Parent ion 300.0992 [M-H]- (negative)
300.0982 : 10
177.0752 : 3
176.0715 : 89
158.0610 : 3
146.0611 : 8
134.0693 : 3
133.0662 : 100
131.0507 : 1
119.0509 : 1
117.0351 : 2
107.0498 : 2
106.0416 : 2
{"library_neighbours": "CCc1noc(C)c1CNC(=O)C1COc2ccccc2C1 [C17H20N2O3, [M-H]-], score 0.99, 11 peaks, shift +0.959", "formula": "C15H15N3O4", "fragments": "176.0715 C10H10NO2-, 158.0610 C10H8NO-, 146.0611 C9H8NO-, 133.0662 C9H9O-", "smiles": "n1c(NC(=O)C2COc3ccccc3C2)ccn1CC(=O)O", "name": "2-[3-(3,4-dihydro-2H-1-benzopyran-3-amido)-1H-pyrazol-1-yl]acetic acid", "instrument": "Bruker timsTOF Pro 2", "collision_energy": "20/40/60 eV combined", "ccs": "177.1"}
